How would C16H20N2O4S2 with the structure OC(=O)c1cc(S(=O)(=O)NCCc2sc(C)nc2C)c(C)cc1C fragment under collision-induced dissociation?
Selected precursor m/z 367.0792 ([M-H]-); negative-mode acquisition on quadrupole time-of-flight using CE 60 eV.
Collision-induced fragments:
strong (>30%): 85.013 111.015 184.044
medium (5-30%): 63.963 77.966 78.974 79.981 105.072 110.007 120.081 121.065 126.038 153.049
weak (<5%): 104.063 169.031
